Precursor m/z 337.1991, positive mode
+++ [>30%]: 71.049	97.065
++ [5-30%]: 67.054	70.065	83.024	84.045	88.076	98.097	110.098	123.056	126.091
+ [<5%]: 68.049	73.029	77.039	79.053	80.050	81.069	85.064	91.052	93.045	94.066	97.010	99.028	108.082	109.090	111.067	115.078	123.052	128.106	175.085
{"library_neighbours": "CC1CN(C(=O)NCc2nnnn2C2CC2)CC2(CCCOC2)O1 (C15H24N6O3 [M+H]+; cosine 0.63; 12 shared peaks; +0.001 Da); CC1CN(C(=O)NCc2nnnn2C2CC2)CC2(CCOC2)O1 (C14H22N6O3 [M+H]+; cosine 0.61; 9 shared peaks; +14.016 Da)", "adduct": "[M+H]+", "candidate_formulas": "C15H24N6O3 (+2.5 ppm), C13H26F2N6S (+3.1 ppm), C10H25ClN10O (+5.0 ppm), C15H24F4N4 (-5.6 ppm), C20H32S2 (-8.1 ppm); 29 CHNOPSFCl formulas within 10 ppm", "formula": "C15H24N6O3", "fragments": "98.097 C6H12N+; 97.065 C6H9O+; 88.076 C4H10NO+; 84.045 C4H6NO+; 83.024 C3H3N2O+; 71.049 C4H7O+; 70.065 C4H8N+; 67.054 C5H7+", "smiles": "CC1CN(C(=O)NCc2nnnn2C2CC2)CC2(CCOC2C)O1", "instrument": "Bruker timsTOF Pro 2", "collision_energy": "60 eV", "ccs": "184.8"}
